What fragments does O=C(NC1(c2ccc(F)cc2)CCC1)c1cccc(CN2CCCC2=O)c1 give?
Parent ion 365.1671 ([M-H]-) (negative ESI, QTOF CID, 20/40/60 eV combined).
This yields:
strong (>30%): 216.1037 337.1367 [C20H18FN2O2-] 365.1679 [C22H22FN2O2-]
medium (5-30%): 84.0456 [C4H6NO-] 133.0660 174.0923 [C11H12NO-]
weak (<5%): 162.0372 [C9H5FNO-] 188.1081 [C12H14NO-]
CCS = 197.0
